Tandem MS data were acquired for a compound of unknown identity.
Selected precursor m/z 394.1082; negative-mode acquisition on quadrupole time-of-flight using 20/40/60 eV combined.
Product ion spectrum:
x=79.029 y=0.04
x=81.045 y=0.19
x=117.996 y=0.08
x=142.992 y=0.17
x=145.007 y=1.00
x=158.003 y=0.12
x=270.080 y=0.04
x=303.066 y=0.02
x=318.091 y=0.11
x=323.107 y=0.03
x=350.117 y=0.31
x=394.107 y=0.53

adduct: [M-H]-
neutral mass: 395.1151
fragments: 350.117 C16H20N3O4S-; 145.007 C4H5N2O2S-; 81.045 C4H5N2-
neutral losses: CO2 (carbon dioxide) to 350.117
formula: C17H21N3O6S
smiles: COc1ccc(C2CCCN2S(=O)(=O)c2cnn(CC(=O)O)c2)c(OC)c1
